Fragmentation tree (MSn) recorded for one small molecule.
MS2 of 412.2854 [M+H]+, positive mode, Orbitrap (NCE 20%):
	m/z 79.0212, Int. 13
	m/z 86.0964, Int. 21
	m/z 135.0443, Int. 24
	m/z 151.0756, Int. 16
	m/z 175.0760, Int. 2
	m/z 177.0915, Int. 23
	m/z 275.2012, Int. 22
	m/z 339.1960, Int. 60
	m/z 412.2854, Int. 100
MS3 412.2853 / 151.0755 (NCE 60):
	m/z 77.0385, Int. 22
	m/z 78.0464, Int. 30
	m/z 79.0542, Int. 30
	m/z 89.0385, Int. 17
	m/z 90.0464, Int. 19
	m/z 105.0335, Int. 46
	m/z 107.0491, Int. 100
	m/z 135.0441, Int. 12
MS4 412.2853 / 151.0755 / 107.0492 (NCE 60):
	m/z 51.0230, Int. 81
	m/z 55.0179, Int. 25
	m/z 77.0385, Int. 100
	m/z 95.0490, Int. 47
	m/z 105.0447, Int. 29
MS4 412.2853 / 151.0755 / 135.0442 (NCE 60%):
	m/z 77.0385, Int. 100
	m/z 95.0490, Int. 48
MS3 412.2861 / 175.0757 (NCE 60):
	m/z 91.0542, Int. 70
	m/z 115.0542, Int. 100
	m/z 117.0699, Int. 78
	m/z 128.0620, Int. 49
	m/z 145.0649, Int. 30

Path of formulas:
C26H38NO3+, minus C15H27NO gives C11H11O2+
Q: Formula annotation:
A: C26H37NO3
Q: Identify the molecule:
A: Brachystamide b
Q: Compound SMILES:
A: CC(C)CNC(=O)C=CC=CCCCCCCCCC=Cc1ccc2c(c1)OCO2
